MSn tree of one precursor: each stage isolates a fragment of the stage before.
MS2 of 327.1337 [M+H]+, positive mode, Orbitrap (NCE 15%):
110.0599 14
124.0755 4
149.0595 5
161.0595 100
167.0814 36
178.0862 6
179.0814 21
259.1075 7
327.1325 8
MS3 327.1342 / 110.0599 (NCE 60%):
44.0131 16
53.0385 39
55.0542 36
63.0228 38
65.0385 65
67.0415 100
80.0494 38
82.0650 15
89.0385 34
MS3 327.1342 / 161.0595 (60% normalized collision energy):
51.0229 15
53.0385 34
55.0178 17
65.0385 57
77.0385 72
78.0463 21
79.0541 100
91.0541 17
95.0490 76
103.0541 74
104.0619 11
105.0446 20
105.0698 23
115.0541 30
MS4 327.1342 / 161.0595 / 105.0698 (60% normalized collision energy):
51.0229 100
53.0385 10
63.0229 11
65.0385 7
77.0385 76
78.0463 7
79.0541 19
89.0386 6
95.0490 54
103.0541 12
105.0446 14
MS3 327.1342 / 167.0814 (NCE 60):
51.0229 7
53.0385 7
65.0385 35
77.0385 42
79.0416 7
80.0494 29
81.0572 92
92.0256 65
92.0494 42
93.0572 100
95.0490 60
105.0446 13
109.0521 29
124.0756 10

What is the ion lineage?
C18H19N2O4+, minus C12H11NO3 gives C6H8NO+
C18H19N2O4+, minus C8H10N2O2 gives C10H9O2+, minus C2O2 gives C8H9+
C18H19N2O4+, minus C10H8O2 gives C8H11N2O2+
Formula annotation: C18H18N2O4. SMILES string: COc1cccc(NC(=O)NCC(c2ccco2)c2ccco2)c1. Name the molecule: 1-(2,2-di(furan-2-yl)ethyl)-3-(3-methoxyphenyl)urea.
